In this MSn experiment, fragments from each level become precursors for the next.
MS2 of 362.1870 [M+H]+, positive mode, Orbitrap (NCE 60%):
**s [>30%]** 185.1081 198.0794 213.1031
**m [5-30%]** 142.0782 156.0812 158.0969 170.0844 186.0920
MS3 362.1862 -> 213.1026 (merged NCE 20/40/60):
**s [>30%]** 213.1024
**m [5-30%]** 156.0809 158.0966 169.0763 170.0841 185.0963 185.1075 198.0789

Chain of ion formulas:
C22H24N3O2+ -(C9H11NO)-> C13H13N2O+
- Write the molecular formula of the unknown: C22H23N3O2
- Which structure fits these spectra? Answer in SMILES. c1(C)ccc(-c2ccc(=O)n(CC(=O)N(CC)c3ccccc3)n2)cc1C
